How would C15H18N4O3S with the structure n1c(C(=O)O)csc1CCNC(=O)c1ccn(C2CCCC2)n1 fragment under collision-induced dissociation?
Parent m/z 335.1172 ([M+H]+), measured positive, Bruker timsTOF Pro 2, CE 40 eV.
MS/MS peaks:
# Peak m/z	I [%]	annotation
138.0017	100	C6H4NOS+
163.0874	52	C9H11N2O+
95.0249	41	C4H3N2O+
156.0121	19	C6H6NO2S+
112.0221	5	C5H6NS+
110.0065	4	C5H4NS+
220.0184	2
